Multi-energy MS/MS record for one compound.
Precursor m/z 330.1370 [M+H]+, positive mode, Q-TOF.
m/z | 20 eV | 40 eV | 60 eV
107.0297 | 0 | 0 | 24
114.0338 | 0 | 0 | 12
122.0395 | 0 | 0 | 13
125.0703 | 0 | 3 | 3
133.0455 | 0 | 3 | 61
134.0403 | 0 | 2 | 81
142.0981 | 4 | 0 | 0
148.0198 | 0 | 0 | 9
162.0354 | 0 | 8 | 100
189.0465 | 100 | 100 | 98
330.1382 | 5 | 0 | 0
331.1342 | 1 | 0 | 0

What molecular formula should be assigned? C16H16FN5O2
What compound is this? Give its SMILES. Cc1noc(CCCNC(=O)c2c[nH]nc2-c2ccccc2F)n1
